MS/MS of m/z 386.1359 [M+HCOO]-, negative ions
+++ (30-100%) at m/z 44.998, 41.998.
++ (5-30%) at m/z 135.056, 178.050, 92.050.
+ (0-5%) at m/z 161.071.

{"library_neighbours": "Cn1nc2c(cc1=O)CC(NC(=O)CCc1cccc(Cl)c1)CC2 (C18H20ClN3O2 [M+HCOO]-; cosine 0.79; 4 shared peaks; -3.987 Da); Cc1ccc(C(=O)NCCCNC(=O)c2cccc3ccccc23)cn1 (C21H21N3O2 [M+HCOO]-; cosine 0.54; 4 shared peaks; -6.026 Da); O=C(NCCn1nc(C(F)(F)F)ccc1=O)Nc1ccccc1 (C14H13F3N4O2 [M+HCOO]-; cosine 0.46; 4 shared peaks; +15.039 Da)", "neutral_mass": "341.1376", "formula": "C18H19N3O4", "rdbe": "11", "groups": "amide; benzene ring; pyridine", "smiles": "Cc1ccc(C(=O)NCCNC(=O)c2ccc3c(c2)OCCO3)cn1", "instrument": "Orbitrap ID-X", "collision_energy": "60% (normalized)"}
